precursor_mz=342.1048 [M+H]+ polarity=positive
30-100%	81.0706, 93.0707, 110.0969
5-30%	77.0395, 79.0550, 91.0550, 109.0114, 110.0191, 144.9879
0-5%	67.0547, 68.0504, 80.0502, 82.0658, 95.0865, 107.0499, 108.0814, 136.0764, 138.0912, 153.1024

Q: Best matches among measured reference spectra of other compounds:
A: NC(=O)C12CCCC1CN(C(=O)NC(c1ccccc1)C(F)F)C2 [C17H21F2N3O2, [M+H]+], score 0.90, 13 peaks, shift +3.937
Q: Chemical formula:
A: C15H20ClN3O2S
Q: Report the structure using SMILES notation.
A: NC(=O)C12CCCC1CN(C(=O)NCCc1ccc(Cl)s1)C2
Q: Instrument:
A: Bruker timsTOF Pro 2
Q: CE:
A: 60 eV
Q: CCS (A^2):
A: 169.6
